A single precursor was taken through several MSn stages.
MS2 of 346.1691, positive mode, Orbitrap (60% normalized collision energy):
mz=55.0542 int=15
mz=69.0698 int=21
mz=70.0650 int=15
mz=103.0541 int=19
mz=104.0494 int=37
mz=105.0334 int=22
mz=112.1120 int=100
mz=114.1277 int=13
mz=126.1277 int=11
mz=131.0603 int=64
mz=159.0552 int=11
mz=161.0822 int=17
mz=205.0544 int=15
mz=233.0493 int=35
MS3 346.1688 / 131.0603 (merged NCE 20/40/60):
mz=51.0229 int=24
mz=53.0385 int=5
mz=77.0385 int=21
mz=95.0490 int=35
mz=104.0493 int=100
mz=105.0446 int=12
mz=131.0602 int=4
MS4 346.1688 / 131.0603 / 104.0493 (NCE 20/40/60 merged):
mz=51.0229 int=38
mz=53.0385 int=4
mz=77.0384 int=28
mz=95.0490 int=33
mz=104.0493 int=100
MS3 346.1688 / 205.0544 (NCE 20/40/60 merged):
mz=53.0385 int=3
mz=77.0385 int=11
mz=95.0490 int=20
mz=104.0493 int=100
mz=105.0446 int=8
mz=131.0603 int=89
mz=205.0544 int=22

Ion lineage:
C17H24N5OS+, minus C8H15NO gives C9H9N4S+
adduct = [M+H]+
formula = C17H23N5OS
smiles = CC1CCCC(C)N1C(=O)CSc1nnc(-c2ccccc2)n1N
